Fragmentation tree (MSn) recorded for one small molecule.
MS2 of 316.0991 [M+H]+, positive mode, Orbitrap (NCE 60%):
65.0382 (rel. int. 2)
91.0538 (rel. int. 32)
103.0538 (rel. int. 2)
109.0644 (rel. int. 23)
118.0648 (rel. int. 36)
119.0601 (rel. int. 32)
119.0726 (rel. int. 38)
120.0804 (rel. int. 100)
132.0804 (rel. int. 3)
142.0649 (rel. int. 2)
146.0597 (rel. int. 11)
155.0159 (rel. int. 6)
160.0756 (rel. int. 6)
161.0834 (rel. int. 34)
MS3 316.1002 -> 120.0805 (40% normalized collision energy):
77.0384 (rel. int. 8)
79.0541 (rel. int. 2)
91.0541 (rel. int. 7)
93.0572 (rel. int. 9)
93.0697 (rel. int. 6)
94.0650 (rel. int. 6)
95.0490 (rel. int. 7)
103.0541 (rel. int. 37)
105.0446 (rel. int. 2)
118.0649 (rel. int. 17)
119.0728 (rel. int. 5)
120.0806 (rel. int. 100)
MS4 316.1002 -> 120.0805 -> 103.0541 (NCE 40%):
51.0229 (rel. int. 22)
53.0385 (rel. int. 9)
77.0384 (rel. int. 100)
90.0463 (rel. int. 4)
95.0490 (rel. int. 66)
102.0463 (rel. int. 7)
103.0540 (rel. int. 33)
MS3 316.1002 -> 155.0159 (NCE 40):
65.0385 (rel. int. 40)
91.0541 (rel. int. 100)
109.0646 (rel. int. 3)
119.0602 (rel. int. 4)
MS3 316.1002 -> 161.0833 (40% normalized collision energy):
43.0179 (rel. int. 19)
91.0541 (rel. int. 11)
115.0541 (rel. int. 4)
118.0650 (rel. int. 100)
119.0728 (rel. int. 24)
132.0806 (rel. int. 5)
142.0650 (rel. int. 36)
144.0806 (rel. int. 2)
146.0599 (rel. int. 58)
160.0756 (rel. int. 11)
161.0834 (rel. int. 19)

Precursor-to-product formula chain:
C17H18NO3S+ -(C9H8O3S)-> C8H10N+ -(H3N)-> C8H7+
C17H18NO3S+ -(C10H11NO)-> C7H7O2S+
C17H18NO3S+ -(C7H7O2S)-> C10H11NO+
Formula	C17H17NO3S
Smiles	Cc1ccc(S(=O)(=O)CC(=O)N2CCc3ccccc32)cc1
